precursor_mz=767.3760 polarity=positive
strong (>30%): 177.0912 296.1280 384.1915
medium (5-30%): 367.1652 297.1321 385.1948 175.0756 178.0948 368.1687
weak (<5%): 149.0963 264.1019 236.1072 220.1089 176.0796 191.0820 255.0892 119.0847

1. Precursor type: [2M+H]+
2. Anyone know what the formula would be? C21H25N3O4
3. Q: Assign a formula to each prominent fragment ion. 384.1915 C21H26N3O4+, 367.1652 C21H23N2O4+, 296.1280 C18H18NO3+, 177.0912 C11H13O2+, 175.0756 C11H11O2+
4. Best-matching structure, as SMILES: COc1cc(CNc2cccc(C(=O)N(C)CC(N)=O)c2)c2c(c1)CC(C)O2
5. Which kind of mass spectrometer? Bruker timsTOF Pro 2
6. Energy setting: stepped 20/40/60 eV
7. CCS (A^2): 265.6
